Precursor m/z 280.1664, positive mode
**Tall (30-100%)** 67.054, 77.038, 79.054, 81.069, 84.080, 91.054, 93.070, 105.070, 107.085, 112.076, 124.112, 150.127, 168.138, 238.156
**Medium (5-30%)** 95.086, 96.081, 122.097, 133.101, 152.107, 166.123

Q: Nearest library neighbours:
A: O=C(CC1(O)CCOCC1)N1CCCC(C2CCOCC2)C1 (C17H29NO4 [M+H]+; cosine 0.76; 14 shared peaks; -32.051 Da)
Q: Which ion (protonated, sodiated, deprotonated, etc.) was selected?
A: [M+H]+
Q: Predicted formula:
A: C14H21N3O3
Q: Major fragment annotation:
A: 238.156 C12H20N3O2+; 168.138 C10H18NO+; 112.076 C6H10NO+; 93.070 C7H9+; 91.054 C7H7+; 84.080 C5H10N+; 81.069 C6H9+; 79.054 C6H7+
Q: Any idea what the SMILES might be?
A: Cc1nc(C(=O)N2CCCC(C3CCOCC3)C2)no1
Q: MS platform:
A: Bruker timsTOF Pro 2
Q: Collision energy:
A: 40 eV
Q: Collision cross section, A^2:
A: 164.5
